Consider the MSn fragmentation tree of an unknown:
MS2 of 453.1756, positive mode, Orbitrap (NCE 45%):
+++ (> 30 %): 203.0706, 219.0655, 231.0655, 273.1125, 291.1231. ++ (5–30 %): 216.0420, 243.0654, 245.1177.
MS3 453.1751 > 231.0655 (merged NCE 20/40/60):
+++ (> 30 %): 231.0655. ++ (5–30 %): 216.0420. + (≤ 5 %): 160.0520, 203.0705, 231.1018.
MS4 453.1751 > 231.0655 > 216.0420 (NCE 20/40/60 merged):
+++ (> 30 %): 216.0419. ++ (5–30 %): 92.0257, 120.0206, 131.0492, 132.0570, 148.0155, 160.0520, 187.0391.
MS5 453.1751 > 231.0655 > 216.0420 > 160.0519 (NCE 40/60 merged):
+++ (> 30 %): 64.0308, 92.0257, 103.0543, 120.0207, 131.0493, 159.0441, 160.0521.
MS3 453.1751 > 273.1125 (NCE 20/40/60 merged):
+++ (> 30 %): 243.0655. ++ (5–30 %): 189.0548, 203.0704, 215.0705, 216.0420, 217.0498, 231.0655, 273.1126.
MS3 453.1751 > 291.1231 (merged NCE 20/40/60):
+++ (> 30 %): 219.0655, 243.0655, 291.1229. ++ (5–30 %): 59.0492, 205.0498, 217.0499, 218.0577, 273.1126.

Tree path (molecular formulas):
C22H29O10+ -(C9H18O6)-> C13H11O4+ -(CH3)-> C12H8O4+ -(C2O2)-> C10H8O2+
C22H29O10+ -(C6H12O6)-> C16H17O4+
C22H29O10+ -(C6H10O5)-> C16H19O5+
{"adduct": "[M+H]+", "formula": "C22H28O10", "smiles": "COc1c2c(cc3oc(C)cc(=O)c13)OC(C(C)(C)OC1OC(CO)C(O)C(O)C1O)C2", "name": "5-O-Methylvisammioside", "main_genus": "Saposhnikovia"}
